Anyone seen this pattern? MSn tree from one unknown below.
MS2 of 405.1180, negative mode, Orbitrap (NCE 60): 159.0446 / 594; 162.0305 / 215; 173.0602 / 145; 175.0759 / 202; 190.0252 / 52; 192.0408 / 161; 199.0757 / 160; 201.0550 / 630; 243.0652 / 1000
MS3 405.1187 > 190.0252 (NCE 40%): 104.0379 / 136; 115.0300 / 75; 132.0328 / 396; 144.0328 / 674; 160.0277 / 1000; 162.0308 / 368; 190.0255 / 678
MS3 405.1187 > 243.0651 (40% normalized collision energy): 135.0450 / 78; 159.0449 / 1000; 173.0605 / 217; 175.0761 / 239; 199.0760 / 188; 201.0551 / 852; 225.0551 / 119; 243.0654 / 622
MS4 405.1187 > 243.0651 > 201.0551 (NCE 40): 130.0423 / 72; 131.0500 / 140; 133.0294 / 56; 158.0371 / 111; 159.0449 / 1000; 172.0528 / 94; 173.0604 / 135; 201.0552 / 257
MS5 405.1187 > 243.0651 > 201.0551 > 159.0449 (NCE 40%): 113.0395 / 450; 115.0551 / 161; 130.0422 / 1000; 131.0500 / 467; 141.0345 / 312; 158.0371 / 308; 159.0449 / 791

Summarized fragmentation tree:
C20H21O9- -(C6H10O5)-> C14H11O4- -(C2H2O)-> C12H9O3- -(C2H2O)-> C10H7O2-
Give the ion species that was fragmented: [M-H]-
Composition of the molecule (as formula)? C20H22O9
What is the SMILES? OCC1OC(Oc2cc(O)cc(C=Cc3ccc(O)c(O)c3)c2)C(O)C(O)C1O
What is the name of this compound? Astringin
